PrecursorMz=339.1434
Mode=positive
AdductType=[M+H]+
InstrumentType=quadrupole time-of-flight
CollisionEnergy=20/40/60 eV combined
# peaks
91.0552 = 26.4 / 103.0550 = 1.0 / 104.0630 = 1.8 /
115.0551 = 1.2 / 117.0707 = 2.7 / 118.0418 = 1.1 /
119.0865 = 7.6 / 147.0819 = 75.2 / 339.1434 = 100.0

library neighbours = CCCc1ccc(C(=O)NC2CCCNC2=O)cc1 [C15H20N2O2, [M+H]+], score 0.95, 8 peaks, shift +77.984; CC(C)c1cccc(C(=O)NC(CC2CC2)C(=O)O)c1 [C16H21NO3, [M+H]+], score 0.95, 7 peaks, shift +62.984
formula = C16H17F3N4O
smiles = CCCc1ccc(C(=O)N2CCn3c(nnc3C(F)(F)F)C2)cc1
